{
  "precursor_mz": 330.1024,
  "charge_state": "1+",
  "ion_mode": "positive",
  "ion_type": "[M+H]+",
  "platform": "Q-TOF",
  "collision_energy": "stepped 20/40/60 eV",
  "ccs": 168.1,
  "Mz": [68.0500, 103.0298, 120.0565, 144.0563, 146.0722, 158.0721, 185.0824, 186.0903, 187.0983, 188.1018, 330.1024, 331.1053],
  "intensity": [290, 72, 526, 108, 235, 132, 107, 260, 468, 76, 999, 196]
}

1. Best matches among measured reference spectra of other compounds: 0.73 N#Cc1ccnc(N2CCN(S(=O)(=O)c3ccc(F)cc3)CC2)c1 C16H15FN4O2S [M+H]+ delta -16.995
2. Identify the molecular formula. C15H15N5O2S
3. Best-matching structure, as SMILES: c1ncccc1S(=O)(=O)N1CCN(c2ncccc2C#N)CC1
4. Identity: 2-[4-(pyridine-3-sulfonyl)piperazin-1-yl]pyridine-3-carbonitrile
